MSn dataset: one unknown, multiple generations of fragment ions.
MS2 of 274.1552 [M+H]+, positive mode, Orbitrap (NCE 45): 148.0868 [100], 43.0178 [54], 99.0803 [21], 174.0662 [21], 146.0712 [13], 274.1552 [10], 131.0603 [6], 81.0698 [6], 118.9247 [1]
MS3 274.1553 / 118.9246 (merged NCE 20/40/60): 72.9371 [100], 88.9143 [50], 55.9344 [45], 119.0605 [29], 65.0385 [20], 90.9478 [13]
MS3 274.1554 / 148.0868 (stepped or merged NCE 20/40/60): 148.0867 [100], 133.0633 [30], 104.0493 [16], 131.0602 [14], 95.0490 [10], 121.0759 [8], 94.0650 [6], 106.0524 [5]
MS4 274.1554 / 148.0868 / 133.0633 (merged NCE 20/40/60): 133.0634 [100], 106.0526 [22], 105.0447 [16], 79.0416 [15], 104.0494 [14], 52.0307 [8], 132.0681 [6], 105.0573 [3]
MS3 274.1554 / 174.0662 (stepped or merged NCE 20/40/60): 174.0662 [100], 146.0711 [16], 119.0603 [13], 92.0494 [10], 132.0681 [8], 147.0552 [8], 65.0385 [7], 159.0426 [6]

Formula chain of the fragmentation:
C15H20N3O2+, minus C7H10O2 gives C8H10N3+, minus CH3 gives C7H7N3+
C15H20N3O2+, minus C6H12O gives C9H8N3O+
- From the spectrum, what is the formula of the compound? C15H19N3O2
- Suggested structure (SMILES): Cc1cc(NC(=O)C2OC(C)CC2C)cc2[nH]ncc12
